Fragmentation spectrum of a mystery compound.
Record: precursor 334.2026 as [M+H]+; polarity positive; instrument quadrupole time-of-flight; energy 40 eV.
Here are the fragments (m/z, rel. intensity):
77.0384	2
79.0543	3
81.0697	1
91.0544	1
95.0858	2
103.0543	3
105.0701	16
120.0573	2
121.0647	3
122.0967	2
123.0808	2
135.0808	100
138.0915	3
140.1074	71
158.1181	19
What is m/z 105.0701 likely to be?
C8H9+
Which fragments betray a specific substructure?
77.0384 = phenyl
State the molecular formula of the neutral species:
C19H27NO4
Molecule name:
3-{1-[3-(2-methoxyphenyl)butanoyl]piperidin-2-yl}propanoic acid
SMILES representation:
COc1ccccc1C(C)CC(=O)N1CCCCC1CCC(=O)O
